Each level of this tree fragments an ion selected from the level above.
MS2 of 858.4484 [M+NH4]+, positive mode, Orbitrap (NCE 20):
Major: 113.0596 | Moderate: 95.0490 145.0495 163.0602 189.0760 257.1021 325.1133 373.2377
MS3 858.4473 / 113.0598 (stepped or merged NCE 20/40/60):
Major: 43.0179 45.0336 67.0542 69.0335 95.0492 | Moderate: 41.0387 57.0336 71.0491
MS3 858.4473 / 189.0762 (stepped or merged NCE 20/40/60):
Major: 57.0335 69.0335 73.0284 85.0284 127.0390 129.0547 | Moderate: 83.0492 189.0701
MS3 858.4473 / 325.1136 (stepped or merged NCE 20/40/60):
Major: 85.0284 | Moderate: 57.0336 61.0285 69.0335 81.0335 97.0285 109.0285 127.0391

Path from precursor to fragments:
C42H68NO17+, minus C36H59NO15 gives C6H9O2+
C42H68NO17+, minus C34H55NO12 gives C8H13O5+
C42H68NO17+, minus C30H47NO7 gives C12H21O10+
Q: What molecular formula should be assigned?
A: C42H64O17
Q: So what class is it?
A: Steroidal glycosides
Q: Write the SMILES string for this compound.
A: OC12CCC(C3=CC(=O)OC3)C1(C)CCC1C2CC=C2CC(OC3CC(OC)C(OC4OC(COC5OC(CO)C(O)C(O)C5O)C(O)C(O)C4O)C(C)O3)CCC21C
